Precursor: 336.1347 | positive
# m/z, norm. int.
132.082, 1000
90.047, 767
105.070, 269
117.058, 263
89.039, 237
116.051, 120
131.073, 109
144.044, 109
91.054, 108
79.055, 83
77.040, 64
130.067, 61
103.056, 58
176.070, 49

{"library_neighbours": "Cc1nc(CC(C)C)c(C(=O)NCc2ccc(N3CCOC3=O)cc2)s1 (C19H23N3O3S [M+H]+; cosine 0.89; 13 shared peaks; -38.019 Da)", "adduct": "[M+H]+", "candidate_formulas": "C19H17N3O3 (+1.3 ppm), C10H24Cl2FN5O2 (-5.0 ppm), C14H26ClN3S2 (+5.2 ppm), C11H22ClN7OS (-6.2 ppm); 60 CHNOPSFCl formulas within 10 ppm", "formula": "C19H17N3O3", "fragments": "132.082 C9H10N+; 117.058 C8H7N+; 116.051 C8H6N+; 90.047 C7H6+; 89.039 C7H5+", "rdbe": "13", "smiles": "O=C(NCc1ccc(N2CCOC2=O)cc1)c1cc2ccccc2[nH]1", "instrument": "Bruker timsTOF Pro 2", "collision_energy": "60 eV", "ccs": "186.8"}
